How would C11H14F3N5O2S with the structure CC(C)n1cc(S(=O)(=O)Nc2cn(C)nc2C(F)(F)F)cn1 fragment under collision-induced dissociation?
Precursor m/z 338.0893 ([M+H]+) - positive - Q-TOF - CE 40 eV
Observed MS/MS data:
Moderate:
117.0263 [C4H3F2N2+] 142.0418 162.0481 172.0620 212.0748
Intense:
164.0435 [C5H5F3N3+] 165.0522 192.0684
